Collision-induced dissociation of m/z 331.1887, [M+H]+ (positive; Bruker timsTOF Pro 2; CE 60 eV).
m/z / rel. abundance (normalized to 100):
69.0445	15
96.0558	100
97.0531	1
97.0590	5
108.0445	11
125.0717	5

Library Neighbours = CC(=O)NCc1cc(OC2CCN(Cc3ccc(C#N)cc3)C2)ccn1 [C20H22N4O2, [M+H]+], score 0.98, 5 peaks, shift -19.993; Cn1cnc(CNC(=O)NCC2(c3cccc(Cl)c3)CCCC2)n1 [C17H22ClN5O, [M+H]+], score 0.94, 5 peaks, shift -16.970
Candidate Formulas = C16H22N6O2 (+3.0 ppm), C17H27FO5 (-8.6 ppm), C13H23F5N4 (-8.7 ppm), C16H24F6 (+9.7 ppm); 36 CHNOPSFCl formulas within 10 ppm
Formula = C16H22N6O2
Precursor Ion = C16H23N6O2+
Rdbe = 9
Groups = amide; tertiary amine; pyridine; pyrrolidine
Smiles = CC(=O)NCc1cc(OC2CCN(Cc3cnn(C)n3)C2)ccn1
